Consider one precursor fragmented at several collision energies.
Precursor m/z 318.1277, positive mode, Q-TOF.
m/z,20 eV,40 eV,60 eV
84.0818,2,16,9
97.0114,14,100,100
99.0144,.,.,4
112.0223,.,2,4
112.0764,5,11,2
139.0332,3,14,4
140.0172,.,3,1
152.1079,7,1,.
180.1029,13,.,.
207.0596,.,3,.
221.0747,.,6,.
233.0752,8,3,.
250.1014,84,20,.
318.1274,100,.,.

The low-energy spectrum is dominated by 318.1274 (C16H20N3O2S+), the high-energy spectrum by 97.0114 (C5H5S+).
- Adduct: [M+H]+
- Can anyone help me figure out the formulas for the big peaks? 250.1014 C12H16N3OS+; 139.0332 C6H7N2S+; 112.0764 C6H10NO+; 97.0114 C5H5S+; 84.0818 C5H10N+
- Deduce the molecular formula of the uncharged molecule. C16H19N3O2S
- Propose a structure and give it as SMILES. O=C(C1CC1)N1CCCC(c2nc(Cc3cccs3)no2)C1
- Best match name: 1-cyclopropanecarbonyl-3-{3-[(thiophen-2-yl)methyl]-1,2,4-oxadiazol-5-yl}piperidine
